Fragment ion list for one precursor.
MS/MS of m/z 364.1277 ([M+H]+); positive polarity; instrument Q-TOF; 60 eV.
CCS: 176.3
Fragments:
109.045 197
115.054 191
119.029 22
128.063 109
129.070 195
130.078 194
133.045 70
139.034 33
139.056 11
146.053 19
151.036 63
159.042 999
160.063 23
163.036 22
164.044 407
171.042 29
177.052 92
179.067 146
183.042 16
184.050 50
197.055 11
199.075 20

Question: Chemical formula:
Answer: C18H16F3N3O2
Question: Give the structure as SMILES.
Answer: FC(F)(F)c1cccc(C(NCc2nc(-c3ccco3)no2)C2CC2)c1
Question: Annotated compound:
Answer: [(S)-cyclopropyl[3-(trifluoromethyl)phenyl]methyl]({[3-(furan-2-yl)-1,2,4-oxadiazol-5-yl]methyl})amine
